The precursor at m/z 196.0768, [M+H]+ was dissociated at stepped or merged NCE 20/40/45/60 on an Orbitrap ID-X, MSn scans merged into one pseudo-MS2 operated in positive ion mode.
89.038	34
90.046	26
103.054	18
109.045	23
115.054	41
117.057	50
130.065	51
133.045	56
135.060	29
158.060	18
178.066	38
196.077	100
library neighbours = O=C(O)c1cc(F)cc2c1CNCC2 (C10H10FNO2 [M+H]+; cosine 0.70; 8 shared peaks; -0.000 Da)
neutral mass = 195.0696
formula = C10H10FNO2
fragments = 133.045 C9H6F+; 130.065 C9H8N+; 117.057 C8H7N+
diagnostic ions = 109.045 = fluorobenzyl
smiles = OC(=O)c1ccc(F)c2c1CNCC2
